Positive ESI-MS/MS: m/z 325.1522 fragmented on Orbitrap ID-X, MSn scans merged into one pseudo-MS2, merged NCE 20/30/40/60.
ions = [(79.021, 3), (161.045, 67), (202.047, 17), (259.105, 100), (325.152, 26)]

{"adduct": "[M+Na]+", "neutral_mass": "302.1630", "formula": "C17H22N2O3", "fragments": "259.105 C12H16N2NaO3+, 202.047 C9H9NNaO3+, 161.045 C7H8NNaO2+", "groups": "amide; methoxy; pyridine", "smiles": "COc1cn(CC(=O)NCC2CC3C=CC2C3)c(C)cc1=O"}
